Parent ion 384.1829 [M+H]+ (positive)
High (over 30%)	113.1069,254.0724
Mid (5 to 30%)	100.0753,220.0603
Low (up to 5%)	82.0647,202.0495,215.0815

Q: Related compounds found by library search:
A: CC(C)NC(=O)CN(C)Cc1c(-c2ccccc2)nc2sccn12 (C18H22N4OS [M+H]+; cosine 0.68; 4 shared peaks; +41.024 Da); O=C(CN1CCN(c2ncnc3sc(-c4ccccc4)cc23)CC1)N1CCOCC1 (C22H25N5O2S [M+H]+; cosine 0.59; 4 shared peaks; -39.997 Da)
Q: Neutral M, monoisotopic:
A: 383.1758
Q: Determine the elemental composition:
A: C20H22FN5O2
Q: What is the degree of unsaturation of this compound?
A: 12
Q: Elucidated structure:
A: CNC(=O)CCCN(C)C(=O)c1cnn(-c2ccccc2F)c1-n1cccc1
Q: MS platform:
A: Orbitrap ID-X
Q: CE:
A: NCE 30%
